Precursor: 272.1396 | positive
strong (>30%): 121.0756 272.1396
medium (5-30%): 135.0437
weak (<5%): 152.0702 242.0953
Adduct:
[M+H]+
Neutral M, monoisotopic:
271.1321
Formula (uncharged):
C15H17N3O2
Structural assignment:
COc1cccc(C(=O)NC2CCc3nc[nH]c3C2)c1
Which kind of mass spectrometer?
Orbitrap ID-X
Collision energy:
NCE 20%
